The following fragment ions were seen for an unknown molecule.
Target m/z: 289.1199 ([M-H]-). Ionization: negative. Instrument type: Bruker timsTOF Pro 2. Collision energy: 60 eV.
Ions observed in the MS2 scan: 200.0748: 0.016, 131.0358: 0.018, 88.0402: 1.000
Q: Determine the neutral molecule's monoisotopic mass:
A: 290.1267
Q: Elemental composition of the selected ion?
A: C15H17N2O4-
Q: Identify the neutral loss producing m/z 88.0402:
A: C12H11NO2
Q: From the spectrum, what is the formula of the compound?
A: C15H18N2O4
Q: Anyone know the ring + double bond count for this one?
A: 8
Q: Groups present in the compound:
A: carboxylic acid, amide, lactam, benzene ring
Q: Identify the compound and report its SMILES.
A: CC(NC(=O)Cc1ccc(N2CCCC2=O)cc1)C(=O)O
